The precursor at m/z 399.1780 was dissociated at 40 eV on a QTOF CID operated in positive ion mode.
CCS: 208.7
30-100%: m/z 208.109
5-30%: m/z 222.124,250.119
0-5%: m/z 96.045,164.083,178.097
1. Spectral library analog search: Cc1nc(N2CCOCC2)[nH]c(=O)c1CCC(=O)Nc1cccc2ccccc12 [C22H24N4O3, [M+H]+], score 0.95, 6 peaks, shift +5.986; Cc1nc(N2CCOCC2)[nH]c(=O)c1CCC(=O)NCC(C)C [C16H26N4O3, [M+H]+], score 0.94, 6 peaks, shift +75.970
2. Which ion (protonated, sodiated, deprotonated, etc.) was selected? [M+H]+
3. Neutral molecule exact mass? 398.1703
4. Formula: C19H22N6O4
5. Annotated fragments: 250.119 C12H16N3O3+, 222.124 C11H16N3O2+, 208.109 C10H14N3O2+
6. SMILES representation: Cc1nc(N2CCOCC2)[nH]c(=O)c1CCC(=O)Nc1ccc2[nH]c(=O)[nH]c2c1
